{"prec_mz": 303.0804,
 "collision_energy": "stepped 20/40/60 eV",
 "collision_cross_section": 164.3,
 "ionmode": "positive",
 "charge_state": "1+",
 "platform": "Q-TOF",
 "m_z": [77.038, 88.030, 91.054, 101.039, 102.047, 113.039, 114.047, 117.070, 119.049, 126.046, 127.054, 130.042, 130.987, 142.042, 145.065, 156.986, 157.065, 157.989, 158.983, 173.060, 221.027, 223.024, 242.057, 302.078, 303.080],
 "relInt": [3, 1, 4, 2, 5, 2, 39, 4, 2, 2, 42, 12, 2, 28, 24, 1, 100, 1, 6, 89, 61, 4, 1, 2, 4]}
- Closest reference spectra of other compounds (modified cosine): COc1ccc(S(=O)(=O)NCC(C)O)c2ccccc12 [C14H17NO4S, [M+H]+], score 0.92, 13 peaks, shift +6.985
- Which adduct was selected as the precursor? [M+H]+
- Formulas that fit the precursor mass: C11H17ClF2O5 (-0.4 ppm), C12H15FN2O4S (-1.8 ppm), C15H14N2O3S (+2.0 ppm), C12H12F6O2 (-3.4 ppm), C12H18N2O3S2 (-9.1 ppm); 59 CHNOPSFCl formulas within 10 ppm
- Neutral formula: C15H14N2O3S
- What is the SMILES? COc1ccc(S(=O)(=O)n2ccnc2C)c2ccccc12
